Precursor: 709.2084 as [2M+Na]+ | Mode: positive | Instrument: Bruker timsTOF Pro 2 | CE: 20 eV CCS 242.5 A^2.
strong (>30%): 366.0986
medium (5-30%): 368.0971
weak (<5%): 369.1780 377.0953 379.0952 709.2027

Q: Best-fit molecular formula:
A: C15H21NO6S
Q: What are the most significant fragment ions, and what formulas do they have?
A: 366.0986 C15H21NNaO6S+
